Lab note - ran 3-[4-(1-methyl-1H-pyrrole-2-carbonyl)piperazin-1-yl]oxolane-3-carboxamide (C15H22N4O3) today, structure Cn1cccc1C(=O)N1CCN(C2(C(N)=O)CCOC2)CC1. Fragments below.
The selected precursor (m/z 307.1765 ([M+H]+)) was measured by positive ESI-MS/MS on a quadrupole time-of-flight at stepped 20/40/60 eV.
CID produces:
(80.050,9)
(108.045,100)
(198.124,3)
(226.119,2)
(262.156,11)
(307.177,15)
CCS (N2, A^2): 173.2
